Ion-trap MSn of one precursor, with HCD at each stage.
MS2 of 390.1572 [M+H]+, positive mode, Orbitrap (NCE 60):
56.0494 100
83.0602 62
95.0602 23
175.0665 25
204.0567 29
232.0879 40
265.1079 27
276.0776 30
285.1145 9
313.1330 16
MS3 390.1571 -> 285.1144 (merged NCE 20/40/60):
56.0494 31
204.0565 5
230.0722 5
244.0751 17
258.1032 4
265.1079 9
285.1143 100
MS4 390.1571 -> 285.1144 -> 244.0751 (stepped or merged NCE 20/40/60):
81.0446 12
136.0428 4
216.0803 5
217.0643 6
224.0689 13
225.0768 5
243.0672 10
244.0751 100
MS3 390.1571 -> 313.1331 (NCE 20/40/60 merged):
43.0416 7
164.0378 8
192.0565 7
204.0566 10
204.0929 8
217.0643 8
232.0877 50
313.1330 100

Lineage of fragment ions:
C18H21FN5O4+ -(C3H7NO3)-> C15H14FN4O+ -(C3H5)-> C12H9FN4O+
formula	C18H20FN5O4
class	Naphthyridines
smiles	CON=C1CN(c2nc3c(cc2F)c(=O)c(C(=O)O)cn3C2CC2)CC1CN
name	Gemifloxacin
